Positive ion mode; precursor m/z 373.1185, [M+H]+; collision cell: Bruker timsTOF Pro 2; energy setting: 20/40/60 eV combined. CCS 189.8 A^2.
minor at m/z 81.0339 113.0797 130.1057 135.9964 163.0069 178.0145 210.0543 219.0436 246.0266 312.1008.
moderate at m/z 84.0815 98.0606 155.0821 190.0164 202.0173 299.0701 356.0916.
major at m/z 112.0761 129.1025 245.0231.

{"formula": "C17H17ClN6O2", "smiles": "CN(C(=O)Nc1ccn(-c2ccc(Cl)cc2C#N)n1)C1CC(C(N)=O)C1"}
